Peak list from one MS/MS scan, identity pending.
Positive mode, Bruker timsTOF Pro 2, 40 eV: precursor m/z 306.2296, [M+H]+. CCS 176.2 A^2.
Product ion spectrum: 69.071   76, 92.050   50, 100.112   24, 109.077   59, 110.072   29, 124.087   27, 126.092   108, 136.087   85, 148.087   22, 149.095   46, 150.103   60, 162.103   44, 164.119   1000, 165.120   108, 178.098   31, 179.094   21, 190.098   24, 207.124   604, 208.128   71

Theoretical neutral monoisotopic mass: 305.2216
Give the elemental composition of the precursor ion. C16H28N5O+
For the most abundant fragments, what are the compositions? 207.124 C10H15N4O+, 164.119 C9H14N3+, 150.103 C8H12N3+, 136.087 C7H10N3+, 126.092 C7H12NO+, 109.077 C6H9N2+, 92.050 C6H6N+, 69.071 C5H9+
Formula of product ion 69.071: C5H9+
Which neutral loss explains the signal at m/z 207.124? C6H13N
Which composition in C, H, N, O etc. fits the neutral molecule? C16H27N5O
Q: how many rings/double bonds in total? 6
Groups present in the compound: urea; piperidine
Structure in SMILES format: CCc1nc(C2CCN(C(=O)N(C)C3CCCC3)CC2)n[nH]1
Name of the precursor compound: N-cyclopentyl-4-(5-ethyl-1H-1,2,4-triazol-3-yl)-N-methylpiperidine-1-carboxamide
